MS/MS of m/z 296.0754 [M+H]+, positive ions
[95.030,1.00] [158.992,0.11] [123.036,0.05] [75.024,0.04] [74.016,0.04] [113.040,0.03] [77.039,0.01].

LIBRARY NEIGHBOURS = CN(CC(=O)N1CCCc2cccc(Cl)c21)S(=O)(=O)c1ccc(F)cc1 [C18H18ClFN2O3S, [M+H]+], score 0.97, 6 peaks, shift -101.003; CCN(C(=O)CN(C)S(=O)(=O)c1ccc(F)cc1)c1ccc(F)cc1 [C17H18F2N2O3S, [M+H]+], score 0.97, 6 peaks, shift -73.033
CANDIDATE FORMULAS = C14H14FNO3S (+1.0 ppm), C9H10ClN9O (-5.3 ppm), C10H13F3N3O2P (-5.5 ppm), C14H17NO2S2 (-6.6 ppm); 43 CHNOPSFCl formulas within 10 ppm
FORMULA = C14H14FNO3S
GROUPS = sulfonamide, benzene ring, aryl fluoride
SMILES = O=S(=O)(NCCOc1ccccc1)c1cccc(F)c1
INSTRUMENT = Bruker timsTOF Pro 2
COLLISION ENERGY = 40 eV
CCS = 172.4
